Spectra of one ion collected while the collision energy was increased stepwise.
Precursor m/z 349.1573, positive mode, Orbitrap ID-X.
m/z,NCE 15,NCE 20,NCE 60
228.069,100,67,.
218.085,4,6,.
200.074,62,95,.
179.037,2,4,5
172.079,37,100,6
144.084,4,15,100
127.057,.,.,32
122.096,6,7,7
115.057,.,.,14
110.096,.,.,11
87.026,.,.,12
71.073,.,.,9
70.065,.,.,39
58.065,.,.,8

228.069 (C10H14NO3S+) is most intense at low collision energy but is overtaken by 144.084 (C7H14NS+) at high collision energy.
1. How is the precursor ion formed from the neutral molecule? [M+H]+
2. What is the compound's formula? C18H24N2O3S
3. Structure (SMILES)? CCC1SC(CC)C(=O)N(CC(=O)Nc2cccc(C)c2C)C1=O
